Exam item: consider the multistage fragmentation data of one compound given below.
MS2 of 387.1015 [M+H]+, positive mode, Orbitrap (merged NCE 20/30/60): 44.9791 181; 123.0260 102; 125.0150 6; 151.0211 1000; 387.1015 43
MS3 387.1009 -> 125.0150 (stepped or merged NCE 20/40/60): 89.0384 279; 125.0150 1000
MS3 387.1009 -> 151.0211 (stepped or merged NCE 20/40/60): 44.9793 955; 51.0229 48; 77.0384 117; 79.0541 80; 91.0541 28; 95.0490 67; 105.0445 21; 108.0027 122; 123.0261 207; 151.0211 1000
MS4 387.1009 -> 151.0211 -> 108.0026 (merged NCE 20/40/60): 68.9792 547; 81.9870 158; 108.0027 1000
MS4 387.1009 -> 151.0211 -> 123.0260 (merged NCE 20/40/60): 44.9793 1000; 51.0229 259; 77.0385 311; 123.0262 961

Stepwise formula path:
C19H19N2O5S+ -(C11H12N2O4)-> C8H7OS+ -(C2H3O)-> C6H4S+
C19H19N2O5S+ -(C11H12N2O4)-> C8H7OS+ -(CO)-> C7H7S+
{"formula": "C19H18N2O5S", "smiles": "CSc1ccccc1C(=O)NCC1CN(c2ccc3c(c2)OCO3)C(=O)O1"}
